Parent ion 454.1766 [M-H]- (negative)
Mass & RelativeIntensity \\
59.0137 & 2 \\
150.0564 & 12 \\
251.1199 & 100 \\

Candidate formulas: C27H25N3O4 (-1.4 ppm), C13H32Cl2FN7O5 (+2.8 ppm), C21H30ClN3O6 (+3.4 ppm), C15H28F2N7O5P (-4.1 ppm); 100 CHNOPSFCl formulas within 5 ppm. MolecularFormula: C27H25N3O4. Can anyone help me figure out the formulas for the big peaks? 251.1199 C16H15N2O-, 150.0564 C8H8NO2-. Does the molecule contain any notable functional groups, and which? amide; benzene ring. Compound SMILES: CC(=O)N1CC(C(=O)N2c3ccccc3CCC2C(=O)Nc2ccccc2)Oc2ccccc21. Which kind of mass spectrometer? Orbitrap ID-X. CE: NCE 15%.
